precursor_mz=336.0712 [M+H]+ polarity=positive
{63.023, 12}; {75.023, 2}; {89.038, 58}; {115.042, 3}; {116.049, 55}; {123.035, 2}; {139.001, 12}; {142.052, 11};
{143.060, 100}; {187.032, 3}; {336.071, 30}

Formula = C17H10FN5S
Fragments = 116.049 C8H6N+
Groups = benzene ring, indole, aryl fluoride
Name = 2-[6-(3-fluorophenyl)[1,2,4]triazolo[3,4-b][1,3,4]thiadiazol-3-yl]-1H-indole
Smiles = Fc1cccc(-c2nn3c(-c4cc5ccccc5[nH]4)nnc3s2)c1
Instrument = Orbitrap ID-X, MSn scans merged into one pseudo-MS2
Collision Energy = NCE 20/40/45/60 merged
